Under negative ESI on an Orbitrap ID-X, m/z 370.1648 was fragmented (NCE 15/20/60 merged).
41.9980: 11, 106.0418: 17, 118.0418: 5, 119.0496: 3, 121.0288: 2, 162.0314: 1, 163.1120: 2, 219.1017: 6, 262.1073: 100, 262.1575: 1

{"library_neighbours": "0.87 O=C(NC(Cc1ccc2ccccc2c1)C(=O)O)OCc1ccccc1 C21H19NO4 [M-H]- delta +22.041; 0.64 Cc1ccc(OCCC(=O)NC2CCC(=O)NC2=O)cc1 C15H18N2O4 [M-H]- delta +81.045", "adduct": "[M-H]-", "neutral_mass": "371.1733", "candidate_formulas": "C16H25F4NO4 (+0.3 ppm), C21H25NO5 (-3.2 ppm), C17H21F4N5 (-3.3 ppm), C17H21N7O3 (+4.0 ppm); 30 CHNOPSFCl formulas within 5 ppm", "formula": "C21H25NO5", "smiles": "CC(C)(C)Oc1ccc(CC(NC(=O)OCc2ccccc2)C(=O)O)cc1", "name": "Z-TYR(TBU)-OH"}
